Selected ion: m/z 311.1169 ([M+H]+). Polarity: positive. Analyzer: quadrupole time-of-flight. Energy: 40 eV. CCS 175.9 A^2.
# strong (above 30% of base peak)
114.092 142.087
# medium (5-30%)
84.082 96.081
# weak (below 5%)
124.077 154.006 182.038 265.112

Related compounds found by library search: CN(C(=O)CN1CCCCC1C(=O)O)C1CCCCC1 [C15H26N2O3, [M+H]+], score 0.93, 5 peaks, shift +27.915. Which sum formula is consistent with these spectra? C15H19ClN2O3. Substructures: carboxylic acid; amide; tertiary amine; benzene ring; pyrrolidine; aryl chloride. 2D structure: CC1(C(=O)O)CCCN1CCC(=O)Nc1ccc(Cl)cc1.
